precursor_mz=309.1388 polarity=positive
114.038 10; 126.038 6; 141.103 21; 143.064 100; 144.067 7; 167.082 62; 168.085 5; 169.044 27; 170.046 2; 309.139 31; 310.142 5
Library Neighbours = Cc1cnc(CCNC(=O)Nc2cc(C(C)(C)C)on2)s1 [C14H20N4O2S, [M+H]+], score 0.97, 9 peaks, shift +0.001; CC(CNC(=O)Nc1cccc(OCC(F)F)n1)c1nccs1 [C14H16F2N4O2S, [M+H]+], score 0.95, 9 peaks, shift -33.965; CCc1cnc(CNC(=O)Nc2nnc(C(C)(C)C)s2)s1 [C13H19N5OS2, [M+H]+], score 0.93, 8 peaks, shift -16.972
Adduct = [M+H]+
Neutral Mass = 308.1307
Candidate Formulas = C15H26Cl2O2 (+1.7 ppm), C11H18F6N2O (-2.6 ppm), C14H20N4O2S (+2.7 ppm), C13H22ClF5 (-4.9 ppm); 35 CHNOPSFCl formulas within 10 ppm
Formula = C14H20N4O2S
Rdbe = 7
Smiles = CC(CNC(=O)Nc1cc(C(C)(C)C)on1)c1nccs1
Instrument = Bruker timsTOF Pro 2
Collision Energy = 20 eV
Ccs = 178.6
